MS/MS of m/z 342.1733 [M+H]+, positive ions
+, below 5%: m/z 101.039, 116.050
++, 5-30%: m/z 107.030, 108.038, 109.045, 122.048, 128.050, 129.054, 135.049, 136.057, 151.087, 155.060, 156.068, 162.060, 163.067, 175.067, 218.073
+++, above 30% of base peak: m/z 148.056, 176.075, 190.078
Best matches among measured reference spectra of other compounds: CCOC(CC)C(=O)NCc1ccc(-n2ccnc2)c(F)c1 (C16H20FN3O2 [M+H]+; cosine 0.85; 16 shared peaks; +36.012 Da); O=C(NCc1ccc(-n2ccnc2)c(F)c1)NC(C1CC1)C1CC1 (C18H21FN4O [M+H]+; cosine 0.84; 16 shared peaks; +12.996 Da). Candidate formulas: C12H28ClN5O2S (+2.3 ppm), C18H20FN5O (+2.4 ppm), C18H28FNS2 (+3.8 ppm); 37 CHNOPSFCl formulas within 10 ppm. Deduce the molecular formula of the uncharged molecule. C18H20FN5O. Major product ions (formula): 218.073 C11H9FN3O+, 190.078 C10H9FN3+, 176.075 C10H9FN2+, 175.067 C10H8FN2+, 163.067 C9H8FN2+. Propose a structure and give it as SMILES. Cc1n[nH]c(C(C)C)c1C(=O)NCc1ccc(-n2ccnc2)c(F)c1. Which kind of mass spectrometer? Bruker timsTOF Pro 2. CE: 60 eV. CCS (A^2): 195.5.
